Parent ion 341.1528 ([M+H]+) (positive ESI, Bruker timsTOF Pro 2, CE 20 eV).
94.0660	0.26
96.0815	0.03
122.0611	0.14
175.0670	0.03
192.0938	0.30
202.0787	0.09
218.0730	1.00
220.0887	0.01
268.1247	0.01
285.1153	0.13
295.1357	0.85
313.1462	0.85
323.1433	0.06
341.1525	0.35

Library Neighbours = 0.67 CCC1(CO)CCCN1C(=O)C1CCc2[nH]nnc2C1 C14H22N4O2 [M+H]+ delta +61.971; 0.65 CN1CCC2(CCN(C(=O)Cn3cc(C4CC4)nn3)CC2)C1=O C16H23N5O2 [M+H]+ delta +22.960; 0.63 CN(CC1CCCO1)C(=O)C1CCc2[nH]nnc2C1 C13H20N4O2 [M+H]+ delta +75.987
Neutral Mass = 340.1448
Formula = C17H17FN6O
Fragments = 323.1433 C17H16FN6+, 218.0730 C11H9FN3O+, 202.0787 C11H9FN3+, 192.0938 C10H11FN3+, 175.0670 C10H8FN2+
Name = N-[1-(4-fluoro-2-methylphenyl)-1H-pyrazol-3-yl]-4,5,6,7-tetrahydro-1H-1,2,3-benzotriazole-5-carboxamide
Smiles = Cc1cc(F)ccc1-n1ccc(NC(=O)C2CCc3[nH]nnc3C2)n1
